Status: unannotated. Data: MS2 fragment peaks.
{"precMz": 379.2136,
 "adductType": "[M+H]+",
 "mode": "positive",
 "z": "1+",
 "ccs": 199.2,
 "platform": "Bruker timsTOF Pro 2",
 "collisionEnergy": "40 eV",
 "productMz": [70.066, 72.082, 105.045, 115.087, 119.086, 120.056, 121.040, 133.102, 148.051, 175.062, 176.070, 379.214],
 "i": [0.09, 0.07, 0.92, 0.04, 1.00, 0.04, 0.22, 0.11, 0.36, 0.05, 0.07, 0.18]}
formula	C22H26N4O2
smiles	Cc1ccc(CCC(=O)NC(c2nc(-c3ccncc3)no2)C(C)C)c(C)c1
